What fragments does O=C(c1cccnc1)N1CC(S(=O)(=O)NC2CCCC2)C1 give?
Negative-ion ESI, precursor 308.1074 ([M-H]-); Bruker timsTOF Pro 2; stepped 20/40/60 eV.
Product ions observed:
TALL [30-100%]: 244.146 | MEDIUM [5-30%]: 64.970 [HO2S-] 78.035 [C5H4N-] 121.041 [C6H5N2O-] 148.044 [C5H10NO2S-] 308.109 [C14H18N3O3S-] | SHORT [0-5%]: 63.962 [O2S-] 160.063 [C9H8N2O-]
